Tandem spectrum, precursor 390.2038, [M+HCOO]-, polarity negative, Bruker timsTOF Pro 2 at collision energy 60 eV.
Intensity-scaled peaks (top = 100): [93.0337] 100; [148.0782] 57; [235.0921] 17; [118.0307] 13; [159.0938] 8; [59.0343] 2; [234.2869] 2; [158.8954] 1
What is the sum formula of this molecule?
C19H27N3O3
Proposed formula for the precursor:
C20H28N3O5-
Propose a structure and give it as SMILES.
O=C(NCCC(=O)N1CCCCCC1)NC1CCOc2ccccc21
Which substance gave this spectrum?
1-[3-(azepan-1-yl)-3-oxopropyl]-3-(3,4-dihydro-2H-1-benzopyran-4-yl)urea
